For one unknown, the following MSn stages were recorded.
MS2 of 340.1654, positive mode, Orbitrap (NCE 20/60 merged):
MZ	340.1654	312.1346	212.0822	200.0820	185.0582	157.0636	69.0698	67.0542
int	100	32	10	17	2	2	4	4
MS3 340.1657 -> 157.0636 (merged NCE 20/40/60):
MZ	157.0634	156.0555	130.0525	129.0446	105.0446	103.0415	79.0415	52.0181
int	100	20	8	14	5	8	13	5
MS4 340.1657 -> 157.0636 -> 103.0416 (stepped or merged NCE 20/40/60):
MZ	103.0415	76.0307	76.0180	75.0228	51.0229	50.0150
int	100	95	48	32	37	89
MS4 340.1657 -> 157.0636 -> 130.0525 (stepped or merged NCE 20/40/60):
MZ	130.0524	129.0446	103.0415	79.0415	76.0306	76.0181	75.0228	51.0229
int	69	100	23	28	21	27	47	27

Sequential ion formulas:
C19H22N3O3+ -(C10H15O3)-> C9H7N3+ -(C2H2N2)-> C7H5N+
C19H22N3O3+ -(C10H15O3)-> C9H7N3+ -(CHN)-> C8H6N2+
How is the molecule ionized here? [M+H]+. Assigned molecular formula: C19H21N3O3. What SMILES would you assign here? c12ccc(OC)cc1ncc(C#N)c2N1CCC(C(=O)OCC)CC1.
